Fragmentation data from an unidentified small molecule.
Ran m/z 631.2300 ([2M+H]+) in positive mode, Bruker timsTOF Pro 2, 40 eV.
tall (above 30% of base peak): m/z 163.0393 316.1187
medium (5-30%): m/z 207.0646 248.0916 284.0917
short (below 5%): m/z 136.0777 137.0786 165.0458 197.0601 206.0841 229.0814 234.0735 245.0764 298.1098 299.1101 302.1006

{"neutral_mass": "315.1107", "precursor_ion": "C34H35N2O10+", "fragments": "316.1187 C17H18NO5+, 284.0917 C16H14NO4+, 248.0916 C13H14NO4+, 207.0646 C11H11O4+, 163.0393 C9H7O3+", "formula": "C17H17NO5", "rdbe": "10", "groups": "ester; amide; methoxy; benzene ring; morpholine; furan", "smiles": "C1CN(C(=O)c2cccc(C(=O)OC)c2)CC(c2ccco2)O1"}
